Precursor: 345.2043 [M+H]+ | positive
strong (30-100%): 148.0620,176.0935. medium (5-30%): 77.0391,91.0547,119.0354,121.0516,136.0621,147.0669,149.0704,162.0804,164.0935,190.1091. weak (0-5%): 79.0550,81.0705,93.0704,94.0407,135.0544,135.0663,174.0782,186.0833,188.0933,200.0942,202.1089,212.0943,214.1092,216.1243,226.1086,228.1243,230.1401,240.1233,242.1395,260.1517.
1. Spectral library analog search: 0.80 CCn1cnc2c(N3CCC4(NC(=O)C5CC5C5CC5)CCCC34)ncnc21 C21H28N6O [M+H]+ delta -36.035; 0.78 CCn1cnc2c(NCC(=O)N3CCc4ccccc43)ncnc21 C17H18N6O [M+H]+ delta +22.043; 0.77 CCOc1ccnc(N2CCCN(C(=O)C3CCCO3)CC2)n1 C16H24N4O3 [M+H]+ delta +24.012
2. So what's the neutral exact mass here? 344.1961
3. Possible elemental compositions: C16H28F4O3 (-1.3 ppm), C17H24N6O2 (+2.8 ppm), C12H30FN4O4P (-5.4 ppm), C18H33O2PS (+9.1 ppm); 38 CHNOPSFCl formulas within 10 ppm
4. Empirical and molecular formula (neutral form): C17H24N6O2
5. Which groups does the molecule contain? amide; piperidine; imidazole; pyrimidine
6. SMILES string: CCn1cnc2c(N3CCC(C4OCCC4C(N)=O)CC3)ncnc21
7. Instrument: Bruker timsTOF Pro 2
8. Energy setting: 60 eV
9. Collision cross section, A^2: 178.3
